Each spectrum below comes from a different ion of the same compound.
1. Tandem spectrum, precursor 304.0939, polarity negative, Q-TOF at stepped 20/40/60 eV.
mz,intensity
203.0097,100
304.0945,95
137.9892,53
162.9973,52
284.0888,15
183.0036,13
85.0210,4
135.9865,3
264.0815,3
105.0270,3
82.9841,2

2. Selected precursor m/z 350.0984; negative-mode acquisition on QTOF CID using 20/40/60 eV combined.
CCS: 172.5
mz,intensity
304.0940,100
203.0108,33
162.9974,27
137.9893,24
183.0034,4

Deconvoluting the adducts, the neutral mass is 305.1012 from 304.0939 as [M-H]-, 305.1002 from 350.0984 as [M+HCOO]-.
- Suggest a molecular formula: C12H17F2N3O2S
- List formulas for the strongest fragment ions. from the [M-H]- precursor, 284.0888 C12H15FN3O2S-; 203.0097 C7H5F2N2OS-; 183.0036 C7H4FN2OS-; 162.9973 C7H3N2OS-; 137.9892 C5H2N2OS-
- Proposed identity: 2-{2-[(2,2-difluoroethyl)amino]-1,3-thiazol-4-yl}-1-(3-hydroxypiperidin-1-yl)ethan-1-one
- Suggested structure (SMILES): O=C(Cc1csc(NCC(F)F)n1)N1CCCC(O)C1
